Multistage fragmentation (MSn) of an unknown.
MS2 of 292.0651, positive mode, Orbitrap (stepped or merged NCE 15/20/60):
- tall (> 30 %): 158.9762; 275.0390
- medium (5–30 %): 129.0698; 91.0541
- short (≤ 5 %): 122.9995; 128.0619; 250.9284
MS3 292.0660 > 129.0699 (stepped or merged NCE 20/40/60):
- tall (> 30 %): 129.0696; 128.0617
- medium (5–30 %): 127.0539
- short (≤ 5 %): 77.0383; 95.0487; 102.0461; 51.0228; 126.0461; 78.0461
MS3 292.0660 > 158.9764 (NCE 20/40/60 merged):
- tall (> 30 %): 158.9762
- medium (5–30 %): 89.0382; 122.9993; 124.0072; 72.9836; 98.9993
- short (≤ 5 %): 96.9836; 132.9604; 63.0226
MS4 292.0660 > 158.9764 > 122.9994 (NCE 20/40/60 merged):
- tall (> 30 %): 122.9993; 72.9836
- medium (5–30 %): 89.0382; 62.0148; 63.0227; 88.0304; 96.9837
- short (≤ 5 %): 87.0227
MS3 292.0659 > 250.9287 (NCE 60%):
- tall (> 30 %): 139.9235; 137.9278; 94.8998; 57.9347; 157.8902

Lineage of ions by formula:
C16H16Cl2N+ -(C6H7Cl2N)-> C10H9+
C16H16Cl2N+ -(C9H11N)-> C7H5Cl2+ -(ClH)-> C7H4Cl+
1. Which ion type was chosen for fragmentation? [M+H]+
2. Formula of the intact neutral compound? C16H15Cl2N
3. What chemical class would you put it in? Benzenoids > Tetralins
4. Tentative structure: NC1CCC(c2ccc(Cl)c(Cl)c2)c2ccccc21
5. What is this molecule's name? Dasotraline
